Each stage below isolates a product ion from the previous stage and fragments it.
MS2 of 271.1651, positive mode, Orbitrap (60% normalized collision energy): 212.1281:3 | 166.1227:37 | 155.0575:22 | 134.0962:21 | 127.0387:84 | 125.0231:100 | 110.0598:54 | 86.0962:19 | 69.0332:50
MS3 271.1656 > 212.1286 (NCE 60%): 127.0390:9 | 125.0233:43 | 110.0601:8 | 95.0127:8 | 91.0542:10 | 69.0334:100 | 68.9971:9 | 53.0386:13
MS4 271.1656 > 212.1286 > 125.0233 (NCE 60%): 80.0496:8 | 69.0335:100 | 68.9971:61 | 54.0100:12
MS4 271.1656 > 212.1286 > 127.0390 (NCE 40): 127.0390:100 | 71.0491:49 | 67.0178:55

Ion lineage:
C13H23N2O4+ -(C2H5NO)-> C11H18NO3+ -(C5H13N)-> C6H5O3+
C13H23N2O4+ -(C2H5NO)-> C11H18NO3+ -(C5H11N)-> C6H7O3+
Adduct: [M+NH4]+
Formula: C13H19NO4
Smiles: C(C)(CC)C(NC(C)=O)c1cc(OC)cc(=O)o1
Name: Campyrone A
